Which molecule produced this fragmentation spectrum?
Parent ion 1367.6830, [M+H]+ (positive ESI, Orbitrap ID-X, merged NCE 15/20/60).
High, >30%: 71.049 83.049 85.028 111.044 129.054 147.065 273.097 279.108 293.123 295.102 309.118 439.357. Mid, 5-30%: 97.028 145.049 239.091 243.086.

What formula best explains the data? C65H106O30
What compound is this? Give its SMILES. C1(COC2OC(CO)C(OC3OC(C)C(O)C(O)C3O)C(O)C2O)OC(OC(=O)C23CCC(C)(C)CC2C2=CCC4C5(C)CCC(OC6OCC(OC7OC(CO)C(O)C(O)C7O)C(O)C6OC6OC(C)C(O)C(O)C6O)C(C)(C)C5CCC4(C)C2(C)CC3)C(O)C(O)C1O
State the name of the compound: Hederacolchiside E
Top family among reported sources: Araliaceae
